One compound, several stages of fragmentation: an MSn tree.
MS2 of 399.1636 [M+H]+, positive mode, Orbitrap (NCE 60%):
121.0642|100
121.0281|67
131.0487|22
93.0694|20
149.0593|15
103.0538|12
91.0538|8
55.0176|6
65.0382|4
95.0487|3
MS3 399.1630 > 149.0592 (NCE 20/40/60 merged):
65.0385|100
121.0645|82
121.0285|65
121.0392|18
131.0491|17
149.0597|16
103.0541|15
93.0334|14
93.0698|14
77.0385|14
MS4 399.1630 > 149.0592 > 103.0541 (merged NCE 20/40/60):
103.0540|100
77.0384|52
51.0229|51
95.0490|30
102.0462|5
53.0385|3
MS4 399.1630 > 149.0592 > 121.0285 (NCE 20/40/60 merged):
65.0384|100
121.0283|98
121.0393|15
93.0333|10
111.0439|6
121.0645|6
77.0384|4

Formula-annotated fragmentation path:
C18H22F3N4O3+ -(C9H13F3N4O)-> C9H9O2+ -(CH2O2)-> C8H7+
C18H22F3N4O3+ -(C9H13F3N4O)-> C9H9O2+ -(C2H4)-> C7H5O2+
Question: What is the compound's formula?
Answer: C18H21F3N4O3
Question: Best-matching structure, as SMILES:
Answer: O=c1n(C2CCN(C(=O)c3ccccc3OCC)CC2)nc(C(F)(F)F)n1C
